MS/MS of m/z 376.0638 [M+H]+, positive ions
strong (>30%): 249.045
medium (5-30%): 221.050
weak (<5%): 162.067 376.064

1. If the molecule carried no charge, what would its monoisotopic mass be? 375.0557
2. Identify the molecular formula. C16H14ClN5O2S
3. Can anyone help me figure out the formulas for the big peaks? 249.045 C10H9N4O2S+; 221.050 C9H9N4OS+
4. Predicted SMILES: Cc1nc2nc(SCC(=O)Nc3ccc(Cl)cc3)[nH]c(=O)c2nc1C
5. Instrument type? Bruker timsTOF Pro 2
6. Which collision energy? 20 eV
7. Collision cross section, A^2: 190.9
